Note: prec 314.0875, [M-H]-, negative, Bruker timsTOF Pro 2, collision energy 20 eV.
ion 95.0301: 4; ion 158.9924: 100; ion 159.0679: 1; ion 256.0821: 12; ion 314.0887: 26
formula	C14H18FNO4S
smiles	O=C(O)CN(C1CCCCC1)S(=O)(=O)c1ccc(F)cc1
